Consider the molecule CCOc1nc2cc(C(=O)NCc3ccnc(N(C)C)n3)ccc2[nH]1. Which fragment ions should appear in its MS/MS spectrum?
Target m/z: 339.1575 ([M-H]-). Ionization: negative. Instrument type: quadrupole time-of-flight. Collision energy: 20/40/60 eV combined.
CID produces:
+++ (30-100%) at m/z 339.158; 311.126.
++ (5-30%) at m/z 132.033; 310.119; 133.040; 295.095.
+ (0-5%) at m/z 131.025; 146.037.
Ion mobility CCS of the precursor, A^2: 260.4
